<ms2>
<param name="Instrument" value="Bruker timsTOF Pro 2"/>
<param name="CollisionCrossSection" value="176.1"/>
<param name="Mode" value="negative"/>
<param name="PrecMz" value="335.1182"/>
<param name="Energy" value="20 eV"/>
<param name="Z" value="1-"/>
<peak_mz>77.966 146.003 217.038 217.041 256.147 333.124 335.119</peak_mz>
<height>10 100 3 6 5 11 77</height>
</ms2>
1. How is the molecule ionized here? [M-H]-
2. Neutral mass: 336.1256
3. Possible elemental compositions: C13H22F2N4S2 (+0.2 ppm), C15H20N4O3S (-0.4 ppm), C13H22F5O2P (-6.8 ppm); 64 CHNOPSFCl formulas within 10 ppm
4. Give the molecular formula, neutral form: C15H20N4O3S
5. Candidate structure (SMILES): CC(CNC(=O)CCn1cc(S(N)(=O)=O)cn1)c1ccccc1
6. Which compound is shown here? N-(2-phenylpropyl)-3-(4-sulfamoyl-1H-pyrazol-1-yl)propanamide
